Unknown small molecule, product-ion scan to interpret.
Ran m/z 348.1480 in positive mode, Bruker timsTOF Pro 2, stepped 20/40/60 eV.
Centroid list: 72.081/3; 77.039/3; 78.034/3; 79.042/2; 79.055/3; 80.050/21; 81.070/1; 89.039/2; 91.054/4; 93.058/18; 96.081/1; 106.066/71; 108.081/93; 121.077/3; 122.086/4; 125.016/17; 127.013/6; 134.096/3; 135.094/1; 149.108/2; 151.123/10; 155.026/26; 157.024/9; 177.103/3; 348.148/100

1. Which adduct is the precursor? [M+H]+
2. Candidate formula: C18H22ClN3O2
3. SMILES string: CCN(C(=O)NCc1ccc(Cl)cc1OC)C(C)c1cccnc1
